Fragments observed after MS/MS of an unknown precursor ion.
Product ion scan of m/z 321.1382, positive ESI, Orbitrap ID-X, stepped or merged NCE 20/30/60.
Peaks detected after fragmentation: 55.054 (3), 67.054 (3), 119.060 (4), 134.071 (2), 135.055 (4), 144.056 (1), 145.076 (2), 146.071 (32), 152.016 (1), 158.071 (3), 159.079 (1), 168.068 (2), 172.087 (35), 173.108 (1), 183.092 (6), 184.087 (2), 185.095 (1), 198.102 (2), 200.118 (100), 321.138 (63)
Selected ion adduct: [M+H]+. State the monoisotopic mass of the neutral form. 320.1307. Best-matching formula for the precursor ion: C15H21N4O2S+. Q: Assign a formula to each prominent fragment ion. 200.118 C12H14N3+, 183.092 C12H11N2+, 172.087 C10H10N3+, 146.071 C8H8N3+, 119.060 C7H7N2+. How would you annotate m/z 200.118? C12H14N3+. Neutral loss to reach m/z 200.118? C3H7NO2S. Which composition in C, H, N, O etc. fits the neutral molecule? C15H20N4O2S. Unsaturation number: 8. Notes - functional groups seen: aniline nitrogen; nitrile; sulfonamide; pyridine; piperidine. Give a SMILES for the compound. Cc1ccc(C#N)c(N2CCCC(NS(=O)(=O)C3CC3)C2)n1.
